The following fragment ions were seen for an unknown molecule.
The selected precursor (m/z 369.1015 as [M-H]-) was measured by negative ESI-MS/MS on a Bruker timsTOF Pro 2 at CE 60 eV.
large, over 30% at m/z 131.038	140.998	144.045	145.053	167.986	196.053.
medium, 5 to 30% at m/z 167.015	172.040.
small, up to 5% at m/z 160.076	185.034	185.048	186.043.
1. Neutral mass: 370.1084
2. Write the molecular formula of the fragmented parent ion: C20H18ClN2O3-
3. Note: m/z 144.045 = C9H6NO-
4. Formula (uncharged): C20H19ClN2O3
5. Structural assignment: CCC1CN(C(=O)Cc2ccc3c(c2)NC(=O)C3)c2cccc(Cl)c2O1
